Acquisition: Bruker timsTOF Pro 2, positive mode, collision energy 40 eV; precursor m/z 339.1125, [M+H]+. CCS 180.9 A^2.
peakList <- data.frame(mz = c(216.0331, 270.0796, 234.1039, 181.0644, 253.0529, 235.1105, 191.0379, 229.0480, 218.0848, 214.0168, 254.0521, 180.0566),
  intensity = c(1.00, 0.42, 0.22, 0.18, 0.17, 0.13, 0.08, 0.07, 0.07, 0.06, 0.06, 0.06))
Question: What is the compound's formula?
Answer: C17H15ClN6
Question: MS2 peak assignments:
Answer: 270.0796 C15H13ClN3+, 253.0529 C15H10ClN2+, 235.1105 C15H13N3+, 234.1039 C15H12N3+, 216.0331 C11H7ClN3+, 214.0168 C11H5ClN3+, 191.0379 C10H8ClN2+
Question: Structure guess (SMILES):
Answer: N#Cc1cnc2ccc(Cl)cc2c1N1CCC(n2cncn2)CC1
